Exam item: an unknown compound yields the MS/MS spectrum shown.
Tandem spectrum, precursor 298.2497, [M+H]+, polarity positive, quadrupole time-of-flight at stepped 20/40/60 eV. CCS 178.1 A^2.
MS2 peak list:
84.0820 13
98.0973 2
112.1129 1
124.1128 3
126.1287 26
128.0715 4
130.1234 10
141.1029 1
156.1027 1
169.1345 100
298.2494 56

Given [M+H]+, one obtains M = 298.2497 - 1.0073 = 297.2424 Da.
Entry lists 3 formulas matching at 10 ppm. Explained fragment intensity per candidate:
C16H31N3O2 +2.7 ppm, 92%
C9H28FN9O +7.9 ppm, 6%
C11H29F2N7 -9.5 ppm, 0%
The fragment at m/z 128.0715 argues against C9H28FN9O, since only C16H31N3O2 gives a fit, namely C6H10NO2+.
Fragment-based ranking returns C16H31N3O2; error = +2.7 ppm, RDBE = 3.
Breaking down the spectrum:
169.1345 C9H17N2O+, loss of C7H15NO
130.1234 C7H16NO+, loss of C9H16N2O
128.0715 C6H10NO2+, loss of C10H22N2
126.1287 C8H16N+, loss of C8H16N2O2
84.0820 C5H10N+, loss of C11H22N2O2; tetrahydropyridinium (piperidine type)
The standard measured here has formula C16H31N3O2 and structure N1(C(=O)NC2CCN(CCC)CC2)CCC(OCC)CC1.
